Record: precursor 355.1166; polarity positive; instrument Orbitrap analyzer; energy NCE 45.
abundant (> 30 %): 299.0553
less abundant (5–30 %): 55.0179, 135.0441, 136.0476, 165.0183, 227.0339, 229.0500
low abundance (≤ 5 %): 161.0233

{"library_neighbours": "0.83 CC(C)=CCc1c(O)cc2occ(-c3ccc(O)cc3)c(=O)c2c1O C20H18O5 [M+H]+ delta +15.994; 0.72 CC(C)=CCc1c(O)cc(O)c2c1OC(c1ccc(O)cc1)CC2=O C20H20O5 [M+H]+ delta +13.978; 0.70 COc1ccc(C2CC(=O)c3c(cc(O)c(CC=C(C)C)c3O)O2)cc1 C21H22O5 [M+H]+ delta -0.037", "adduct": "[M+H]+", "formula": "C20H18O6", "fragments": "299.0553 C16H11O6+, 229.0500 C13H9O4+, 227.0339 C13H7O4+, 135.0441 C8H7O2+", "class": "Phenylpropanoids and polyketides / Isoflavonoids", "np_class": "Shikimates and Phenylpropanoids / Isoflavonoids", "smiles": "CC(C)=CCc1c(O)cc(O)c2c(=O)c(-c3ccc(O)cc3O)coc12", "name": "2,3-Dehydrokievitone", "main_family": "Fabaceae"}
